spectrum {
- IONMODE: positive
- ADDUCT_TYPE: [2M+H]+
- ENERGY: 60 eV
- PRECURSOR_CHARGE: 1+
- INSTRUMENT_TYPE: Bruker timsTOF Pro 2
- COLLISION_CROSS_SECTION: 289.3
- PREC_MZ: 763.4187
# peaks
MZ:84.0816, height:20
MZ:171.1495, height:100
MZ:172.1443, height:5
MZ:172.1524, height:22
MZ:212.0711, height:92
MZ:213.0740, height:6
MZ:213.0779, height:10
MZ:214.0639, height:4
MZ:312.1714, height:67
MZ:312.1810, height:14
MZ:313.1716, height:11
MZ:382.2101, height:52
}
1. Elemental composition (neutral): C22H27N3O3
2. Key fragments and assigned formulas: 312.1714 C18H22N3O2+, 212.0711 C13H10NO2+, 171.1495 C9H19N2O+, 84.0816 C5H10N+
3. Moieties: amide; benzene ring; pyridine; piperidine
4. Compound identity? N-[1-(6-methyl-2-oxo-5-phenyl-1,2-dihydropyridine-3-carbonyl)piperidin-3-yl]butanamide
5. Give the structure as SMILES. CCCC(=O)NC1CCCN(C(=O)c2cc(-c3ccccc3)c(C)[nH]c2=O)C1
